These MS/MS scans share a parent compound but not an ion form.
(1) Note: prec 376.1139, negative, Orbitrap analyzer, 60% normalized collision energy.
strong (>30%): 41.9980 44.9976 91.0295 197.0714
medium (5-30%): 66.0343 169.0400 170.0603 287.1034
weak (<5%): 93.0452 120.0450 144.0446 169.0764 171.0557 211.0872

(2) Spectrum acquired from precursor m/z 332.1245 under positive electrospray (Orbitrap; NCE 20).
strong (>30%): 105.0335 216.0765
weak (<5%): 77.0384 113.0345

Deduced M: 331.1157 from 376.1139 as [M+HCOO]-, 331.1172 from 332.1245 as [M+H]+.
Molecular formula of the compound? C16H17N3O5
Fragment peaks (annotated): from the [M+H]+ precursor, 216.0765 C11H10N3O2+, 105.0335 C7H5O+
Classification: Pyrimidine nucleosides / Pyrimidine 2-deoxyribonucleosides
Report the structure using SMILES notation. O=C(Nc1ccn(C2CC(O)C(CO)O2)c(=O)n1)c1ccccc1
Compound: N4-Benzoyl-2'-deoxycytidine
